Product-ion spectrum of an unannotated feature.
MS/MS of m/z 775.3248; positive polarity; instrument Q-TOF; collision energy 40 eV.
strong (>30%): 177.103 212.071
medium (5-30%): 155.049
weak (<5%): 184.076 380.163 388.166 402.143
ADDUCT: [2M+H]+
NEUTRAL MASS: 387.1583
PRECURSOR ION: C46H43N6O6+
FRAGMENTS: 212.071 C13H10NO2+, 177.103 C10H13N2O+, 155.049 C11H7O+
FORMULA: C23H21N3O3
RDBE: 15
GROUPS: amide; lactam; benzene ring
SMILES: c1ccc(NC(=O)CNC(=O)c2ccc3ccccc3c2)cc1N1CCCC1=O
